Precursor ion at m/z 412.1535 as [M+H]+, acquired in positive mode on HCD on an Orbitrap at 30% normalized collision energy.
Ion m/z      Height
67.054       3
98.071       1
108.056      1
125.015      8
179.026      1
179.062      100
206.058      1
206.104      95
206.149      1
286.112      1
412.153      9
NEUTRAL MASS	411.1462
FORMULA	C21H22ClN5O2
DIAGNOSTIC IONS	125.015 = chlorobenzyl
GROUPS	amide, benzene ring, pyrazole, pyrimidine, aryl chloride
SMILES	Cc1cc(NC(=O)C2(c3ccc(Cl)cc3)CCCC2)n(-c2nc(=O)cc(C)[nH]2)n1
